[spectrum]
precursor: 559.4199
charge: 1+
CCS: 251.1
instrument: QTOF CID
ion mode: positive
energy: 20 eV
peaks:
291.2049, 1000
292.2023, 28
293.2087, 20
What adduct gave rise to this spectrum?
[2M+Na]+
MONOISOTOPIC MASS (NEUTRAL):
268.2151
What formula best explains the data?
C15H28N2O2
What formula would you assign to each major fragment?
291.2049 C15H28N2NaO2+
